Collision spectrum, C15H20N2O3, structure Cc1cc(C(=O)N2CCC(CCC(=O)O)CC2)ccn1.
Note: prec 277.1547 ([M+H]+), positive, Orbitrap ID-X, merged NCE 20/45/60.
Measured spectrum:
strong (>30%): 277.1548 [C15H21N2O3+] 94.0648 [C6H8N+]
medium (5-30%): 93.0570 [C6H7N+]
weak (<5%): 156.1017 [C8H14NO2+] 138.0911 [C8H12NO+] 137.0707 [C7H9N2O+] 122.0598 [C7H8NO+] 120.0442 [C7H6NO+]
